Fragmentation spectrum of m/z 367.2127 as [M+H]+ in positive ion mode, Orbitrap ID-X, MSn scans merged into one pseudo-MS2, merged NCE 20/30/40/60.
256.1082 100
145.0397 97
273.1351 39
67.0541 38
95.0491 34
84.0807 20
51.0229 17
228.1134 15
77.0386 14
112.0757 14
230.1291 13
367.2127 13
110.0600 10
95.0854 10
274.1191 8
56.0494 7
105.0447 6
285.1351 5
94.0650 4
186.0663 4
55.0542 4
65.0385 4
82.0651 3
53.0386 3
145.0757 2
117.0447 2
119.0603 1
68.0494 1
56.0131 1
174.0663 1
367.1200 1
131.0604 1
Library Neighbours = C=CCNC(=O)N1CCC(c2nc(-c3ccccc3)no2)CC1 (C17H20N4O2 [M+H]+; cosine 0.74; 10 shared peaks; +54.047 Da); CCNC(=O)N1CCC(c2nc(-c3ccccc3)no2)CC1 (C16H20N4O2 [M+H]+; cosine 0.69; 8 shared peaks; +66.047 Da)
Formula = C21H26N4O2
Fragments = 273.1351 C14H17N4O2+; 256.1082 C14H14N3O2+; 145.0397 C8H5N2O+; 95.0491 C6H7O+; 67.0541 C5H7+
Diagnostic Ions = 84.0807 = tetrahydropyridinium (piperidine type), 77.0386 = phenyl
Smiles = O=C(NCCC1=CCCC1)N1CCC(c2nc(-c3ccccc3)no2)CC1
